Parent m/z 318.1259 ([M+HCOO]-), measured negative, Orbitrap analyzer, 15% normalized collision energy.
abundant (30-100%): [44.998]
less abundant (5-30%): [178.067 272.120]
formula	C15H16FN3O
precursor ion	C16H17FN3O3-
fragments	272.120 C15H15FN3O-; 178.067 C10H9FNO-
smiles	c1(CNC(=O)C2CC2c2ccc(F)cc2)cn[nH]c1C
